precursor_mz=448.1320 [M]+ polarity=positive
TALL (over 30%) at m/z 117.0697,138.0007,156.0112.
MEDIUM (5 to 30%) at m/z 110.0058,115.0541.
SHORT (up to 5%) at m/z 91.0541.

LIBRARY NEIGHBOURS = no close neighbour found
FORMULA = C24H22N3O4S+
FRAGMENTS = 156.0112 C6H6NO2S+, 138.0007 C6H4NOS+, 117.0697 C9H9+, 115.0541 C9H7+, 110.0058 C5H4NS+
SMILES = COc1ccccc1N1C(=O)C2SC=CC2=[N+](CC(=O)NC2CCc3ccccc32)C1=O
INSTRUMENT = Orbitrap ID-X
COLLISION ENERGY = NCE 60%
